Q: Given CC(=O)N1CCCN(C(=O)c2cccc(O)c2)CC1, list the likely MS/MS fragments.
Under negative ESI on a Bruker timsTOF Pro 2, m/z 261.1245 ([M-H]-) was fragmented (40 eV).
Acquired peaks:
high [>30%] at m/z 92.0277 [C6H4O-]	93.0346 [C6H5O-]	146.0243 [C8H4NO2-]	162.0559 [C9H8NO2-]	219.1141 [C12H15N2O2-].
mid [5-30%] at m/z 118.0300 [C7H4NO-]	119.0496	136.0400 [C7H6NO2-]	148.0424	150.0564 [C8H8NO2-]	160.0413 [C9H6NO2-]	261.1249 [C14H17N2O3-].
CCS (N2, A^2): 164.5
